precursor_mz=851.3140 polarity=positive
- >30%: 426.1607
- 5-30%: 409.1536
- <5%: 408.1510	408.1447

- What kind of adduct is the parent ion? [2M+H]+
- What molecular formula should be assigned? C21H23N5O3S
- Which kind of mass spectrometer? Bruker timsTOF Pro 2
- CE: 60 eV
- CCS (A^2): 292.9
